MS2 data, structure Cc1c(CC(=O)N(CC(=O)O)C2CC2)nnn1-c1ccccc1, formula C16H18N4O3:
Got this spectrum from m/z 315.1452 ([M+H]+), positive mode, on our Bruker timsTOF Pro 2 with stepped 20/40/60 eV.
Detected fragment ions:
BIG PEAKS [30-100%]: [144.0816, 200.0827]
MID-SIZE PEAKS [5-30%]: [128.0513, 143.0738, 218.0933, 269.1407, 315.1456]
